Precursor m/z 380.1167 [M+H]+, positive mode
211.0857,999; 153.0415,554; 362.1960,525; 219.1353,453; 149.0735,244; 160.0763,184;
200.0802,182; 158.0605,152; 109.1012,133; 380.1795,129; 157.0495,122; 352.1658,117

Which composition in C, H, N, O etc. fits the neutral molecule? C18H21NO6S. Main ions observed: 160.0763 C10H10NO+; 158.0605 C10H8NO+; 109.1012 C8H13+. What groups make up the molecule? carboxylic acid, alcohol, aniline nitrogen, sulfonamide, benzene ring. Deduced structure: CCc1ccc(S(=O)(=O)Nc2ccc(C(=O)O)cc2OCCCO)cc1. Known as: 4-(4-ethylbenzenesulfonamido)-3-(3-hydroxypropoxy)benzoic acid. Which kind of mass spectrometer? Bruker timsTOF Pro 2. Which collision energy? 20/40/60 eV combined. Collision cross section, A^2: 197.4.
